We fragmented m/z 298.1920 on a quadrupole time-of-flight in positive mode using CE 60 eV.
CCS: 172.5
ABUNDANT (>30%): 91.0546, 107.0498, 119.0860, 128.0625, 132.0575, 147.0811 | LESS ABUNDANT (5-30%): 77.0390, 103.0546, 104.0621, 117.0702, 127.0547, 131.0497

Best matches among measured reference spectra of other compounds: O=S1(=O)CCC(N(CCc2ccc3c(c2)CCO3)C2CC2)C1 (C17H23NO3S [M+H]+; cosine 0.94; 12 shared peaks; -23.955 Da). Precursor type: [M+H]+. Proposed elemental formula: C18H23N3O. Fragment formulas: 147.0811 C10H11O+, 128.0625 C10H8+, 91.0546 C7H7+. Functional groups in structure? tertiary amine; benzene ring; piperidine; pyrazole. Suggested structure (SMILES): c1cc(C2CCCN(CCc3ccc4c(c3)CCO4)C2)[nH]n1.
